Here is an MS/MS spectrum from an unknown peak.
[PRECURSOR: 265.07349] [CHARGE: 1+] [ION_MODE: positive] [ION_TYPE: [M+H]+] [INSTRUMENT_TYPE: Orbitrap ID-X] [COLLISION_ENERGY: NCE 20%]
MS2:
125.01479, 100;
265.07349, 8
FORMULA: C13H13ClN2O2
SMILES: Cc1nn(Cc2ccc(Cl)cc2)c(C)c1C(=O)O
